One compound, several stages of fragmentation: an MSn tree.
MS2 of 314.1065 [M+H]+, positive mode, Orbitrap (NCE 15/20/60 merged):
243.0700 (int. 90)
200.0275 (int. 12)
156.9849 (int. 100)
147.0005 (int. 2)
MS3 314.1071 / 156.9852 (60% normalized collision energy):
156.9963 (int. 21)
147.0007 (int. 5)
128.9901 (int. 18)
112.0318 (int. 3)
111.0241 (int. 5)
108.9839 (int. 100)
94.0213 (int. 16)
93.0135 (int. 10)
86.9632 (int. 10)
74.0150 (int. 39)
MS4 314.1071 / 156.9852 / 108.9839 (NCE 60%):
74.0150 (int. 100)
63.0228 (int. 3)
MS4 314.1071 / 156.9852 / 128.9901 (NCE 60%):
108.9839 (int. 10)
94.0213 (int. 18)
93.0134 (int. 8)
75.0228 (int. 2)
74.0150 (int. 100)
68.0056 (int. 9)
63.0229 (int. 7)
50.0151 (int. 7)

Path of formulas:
C14H18ClFN3O2+, minus C7H15N3O gives C7H3ClFO+, minus CHFO gives C6H2Cl+
C14H18ClFN3O2+, minus C7H15N3O gives C7H3ClFO+, minus CO gives C6H3ClF+
Proposed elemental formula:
C14H17ClFN3O2
SMILES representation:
CCNC(=O)N1CCN(C(=O)c2cc(Cl)ccc2F)CC1
